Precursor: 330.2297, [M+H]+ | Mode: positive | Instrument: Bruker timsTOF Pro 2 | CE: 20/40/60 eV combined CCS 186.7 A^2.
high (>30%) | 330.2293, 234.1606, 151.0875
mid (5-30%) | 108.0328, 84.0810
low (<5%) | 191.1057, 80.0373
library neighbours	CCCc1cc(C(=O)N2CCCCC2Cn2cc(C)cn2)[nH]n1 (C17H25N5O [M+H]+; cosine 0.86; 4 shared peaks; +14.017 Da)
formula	C18H27N5O
smiles	Cc1cc(C)n(CC2CCCN2C(=O)c2cc(CC(C)C)n[nH]2)n1
